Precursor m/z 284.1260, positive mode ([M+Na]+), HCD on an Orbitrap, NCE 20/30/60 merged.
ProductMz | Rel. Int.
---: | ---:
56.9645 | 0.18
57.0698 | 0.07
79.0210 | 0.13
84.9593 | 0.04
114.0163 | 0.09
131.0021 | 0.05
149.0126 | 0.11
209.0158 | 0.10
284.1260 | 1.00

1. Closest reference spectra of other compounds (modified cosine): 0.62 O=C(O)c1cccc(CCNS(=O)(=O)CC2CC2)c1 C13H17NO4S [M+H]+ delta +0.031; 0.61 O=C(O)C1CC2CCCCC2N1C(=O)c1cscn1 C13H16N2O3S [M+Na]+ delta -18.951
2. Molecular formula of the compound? C15H19NO3
3. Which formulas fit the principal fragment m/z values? 57.0698 C4H9+
4. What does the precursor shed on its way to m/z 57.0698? C11H10NNaO3
5. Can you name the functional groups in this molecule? carboxylic acid; amide; benzene ring; piperidine
6. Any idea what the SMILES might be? Cc1cccc(C)c1C(=O)N1CCCC(C(=O)O)C1
